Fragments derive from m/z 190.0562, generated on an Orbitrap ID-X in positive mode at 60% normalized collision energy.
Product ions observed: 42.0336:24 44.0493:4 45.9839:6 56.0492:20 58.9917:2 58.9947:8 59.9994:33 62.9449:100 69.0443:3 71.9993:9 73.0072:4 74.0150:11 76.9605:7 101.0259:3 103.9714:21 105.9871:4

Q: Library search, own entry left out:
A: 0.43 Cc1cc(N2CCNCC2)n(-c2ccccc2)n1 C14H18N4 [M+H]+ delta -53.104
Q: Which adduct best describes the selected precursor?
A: [M+H]+
Q: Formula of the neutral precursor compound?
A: C6H12N3PS
Q: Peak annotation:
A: 105.9871 C2H5NPS+; 103.9714 C2H3NPS+; 44.0493 C2H6N+; 42.0336 C2H4N+
Q: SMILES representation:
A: S=P(N1CC1)(N1CC1)N1CC1
Q: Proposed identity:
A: thiotepa
